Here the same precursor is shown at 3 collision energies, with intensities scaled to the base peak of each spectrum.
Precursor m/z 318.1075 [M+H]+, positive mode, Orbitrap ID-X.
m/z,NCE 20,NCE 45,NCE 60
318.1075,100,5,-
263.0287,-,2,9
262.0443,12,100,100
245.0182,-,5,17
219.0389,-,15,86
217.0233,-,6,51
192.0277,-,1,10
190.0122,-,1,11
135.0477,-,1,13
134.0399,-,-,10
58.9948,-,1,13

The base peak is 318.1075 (C16H17FN3OS+) when the collision energy is low and 262.0443 (C12H9FN3OS+) when it is high.
1. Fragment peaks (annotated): 262.0443 C12H9FN3OS+, 245.0182 C12H6FN2OS+, 219.0389 C11H8FN2S+, 217.0233 C11H6FN2S+
2. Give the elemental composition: C16H16FN3OS
3. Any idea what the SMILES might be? CC(C)(C)NC(=O)c1csc2nc(-c3ccc(F)cc3)cn12
